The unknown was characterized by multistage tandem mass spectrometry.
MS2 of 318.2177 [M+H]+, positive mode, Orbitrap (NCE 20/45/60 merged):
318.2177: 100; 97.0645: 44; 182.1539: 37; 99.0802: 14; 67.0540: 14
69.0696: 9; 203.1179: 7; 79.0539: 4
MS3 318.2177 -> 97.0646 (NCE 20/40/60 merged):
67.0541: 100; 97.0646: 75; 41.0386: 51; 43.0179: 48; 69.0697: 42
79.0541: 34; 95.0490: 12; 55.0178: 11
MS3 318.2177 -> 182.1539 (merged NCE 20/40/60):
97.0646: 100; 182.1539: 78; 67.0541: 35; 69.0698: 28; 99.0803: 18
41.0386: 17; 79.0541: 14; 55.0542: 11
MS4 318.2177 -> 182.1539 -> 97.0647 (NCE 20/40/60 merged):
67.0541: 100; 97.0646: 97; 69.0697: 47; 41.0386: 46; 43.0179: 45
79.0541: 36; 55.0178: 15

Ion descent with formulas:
C18H28N3O2+ -(C12H19N3O)-> C6H9O+
C18H28N3O2+ -(C7H8N2O)-> C11H20NO+ -(C5H11N)-> C6H9O+
{"formula": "C18H27N3O2", "smiles": "O=c1ccc(C2CC2)nn1C1CCN(CC2CCOCC2)CC1"}
